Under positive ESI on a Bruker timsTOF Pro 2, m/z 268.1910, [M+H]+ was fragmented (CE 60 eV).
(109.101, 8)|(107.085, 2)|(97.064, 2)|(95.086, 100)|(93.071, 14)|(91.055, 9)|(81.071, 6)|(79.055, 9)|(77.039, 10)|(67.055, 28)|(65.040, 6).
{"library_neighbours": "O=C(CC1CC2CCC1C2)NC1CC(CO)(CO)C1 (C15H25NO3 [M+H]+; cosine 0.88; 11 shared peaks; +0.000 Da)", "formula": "C15H25NO3", "rdbe": "4", "smiles": "O1CCC(CO)(NC(=O)CC2CC3CCC2C3)CC1"}
